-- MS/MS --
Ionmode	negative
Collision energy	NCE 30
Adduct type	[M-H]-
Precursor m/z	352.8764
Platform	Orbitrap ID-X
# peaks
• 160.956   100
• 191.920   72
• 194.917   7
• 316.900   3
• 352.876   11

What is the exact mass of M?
353.8843
Deduce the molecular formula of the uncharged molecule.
C12H6Cl4O2S
Precursor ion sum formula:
C12H5Cl4O2S-
Fragment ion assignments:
316.900 C12H4Cl3O2S-, 191.920 C6H2Cl2OS-, 160.956 C6H3Cl2O-
What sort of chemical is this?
Organosulfur compounds > Thioethers > Aryl thioethers
Name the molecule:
bithionol
Identify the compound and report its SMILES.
Oc1c(Cl)cc(Cl)cc1Sc1cc(Cl)cc(Cl)c1O
